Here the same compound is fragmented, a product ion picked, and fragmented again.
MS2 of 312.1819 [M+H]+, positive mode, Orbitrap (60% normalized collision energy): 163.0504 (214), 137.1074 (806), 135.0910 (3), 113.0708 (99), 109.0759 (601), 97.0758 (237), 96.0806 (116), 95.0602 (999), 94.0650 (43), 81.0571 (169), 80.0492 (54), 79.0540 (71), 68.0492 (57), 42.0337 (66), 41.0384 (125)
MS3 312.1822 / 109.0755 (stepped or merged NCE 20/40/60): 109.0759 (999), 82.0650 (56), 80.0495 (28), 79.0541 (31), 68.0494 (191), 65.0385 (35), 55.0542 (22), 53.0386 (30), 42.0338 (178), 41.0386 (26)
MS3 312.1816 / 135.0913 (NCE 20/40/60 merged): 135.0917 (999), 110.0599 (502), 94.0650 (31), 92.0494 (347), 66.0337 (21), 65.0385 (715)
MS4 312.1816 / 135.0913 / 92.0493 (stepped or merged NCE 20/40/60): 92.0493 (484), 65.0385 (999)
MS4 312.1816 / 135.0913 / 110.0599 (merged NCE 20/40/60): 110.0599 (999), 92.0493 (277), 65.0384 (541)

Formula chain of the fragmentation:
C17H22N5O+, minus C11H13N3O gives C6H9N2+
C17H22N5O+, minus C9H11N3O gives C8H11N2+, minus C2H5N gives C6H6N+
Best-fit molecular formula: C17H21N5O. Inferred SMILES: CCCn1nc(C)cc1CN(C)C(=O)c1cn2ccccc2n1.
